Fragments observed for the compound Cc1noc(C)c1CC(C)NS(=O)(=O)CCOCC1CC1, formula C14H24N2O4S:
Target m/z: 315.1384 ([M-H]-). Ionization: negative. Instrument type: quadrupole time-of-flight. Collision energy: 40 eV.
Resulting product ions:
(63.9631 34); (64.9705 30); (69.0351 48); (77.9789 23); (79.9812 36); (90.9856 24)
(92.0507 13); (93.0011 20); (105.9969 93); (108.0133 17); (110.0610 73); (132.0124 100)
(135.0554 7); (153.1023 29); (178.0548 44); (204.0700 93)
CCS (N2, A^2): 177.5
